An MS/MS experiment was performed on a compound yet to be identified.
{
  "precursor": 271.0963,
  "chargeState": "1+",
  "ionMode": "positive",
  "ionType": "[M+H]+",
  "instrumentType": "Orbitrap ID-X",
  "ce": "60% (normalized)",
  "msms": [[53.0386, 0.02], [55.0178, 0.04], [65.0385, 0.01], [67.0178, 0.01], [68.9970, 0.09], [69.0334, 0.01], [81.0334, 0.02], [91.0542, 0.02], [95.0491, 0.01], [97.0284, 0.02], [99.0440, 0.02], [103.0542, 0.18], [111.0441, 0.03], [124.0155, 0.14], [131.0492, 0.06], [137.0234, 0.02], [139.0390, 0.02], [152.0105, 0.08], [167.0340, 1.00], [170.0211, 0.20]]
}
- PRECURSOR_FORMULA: C16H15O4+
- Major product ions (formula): 167.0340 C8H7O4+; 152.0105 C7H4O4+; 124.0155 C6H4O3+; 103.0542 C8H7+; 68.9970 C3HO2+
- Which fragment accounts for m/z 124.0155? C6H4O3+
- Suggest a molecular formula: C16H14O4
- double_bond_equivalents: 10
- Groups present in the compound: ketone, phenol, methoxy, benzene ring
- Known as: Alpinetin
- Assigned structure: COc1cc(O)cc2c1C(=O)CC(c1ccccc1)O2
- Which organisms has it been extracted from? Boesenbergia rotunda, Alpinia mutica, Mikania micrantha, among others
